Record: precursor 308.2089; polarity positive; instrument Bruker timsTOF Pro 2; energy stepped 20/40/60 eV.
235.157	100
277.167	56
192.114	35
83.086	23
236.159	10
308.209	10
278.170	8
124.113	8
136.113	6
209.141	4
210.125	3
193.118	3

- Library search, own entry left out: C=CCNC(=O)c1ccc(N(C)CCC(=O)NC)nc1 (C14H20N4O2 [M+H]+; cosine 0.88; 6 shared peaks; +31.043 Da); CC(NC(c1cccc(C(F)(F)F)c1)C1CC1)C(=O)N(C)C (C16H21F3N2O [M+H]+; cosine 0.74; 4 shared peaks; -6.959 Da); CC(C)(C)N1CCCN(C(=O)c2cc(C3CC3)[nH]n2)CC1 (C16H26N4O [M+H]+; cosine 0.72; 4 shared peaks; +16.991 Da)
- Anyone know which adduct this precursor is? [M+H]+
- What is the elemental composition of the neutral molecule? C15H25N5O2
- Assigned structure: C1CCC(Cn2nnc(C(=O)NC(C)CC(=O)NC)c2C)C1
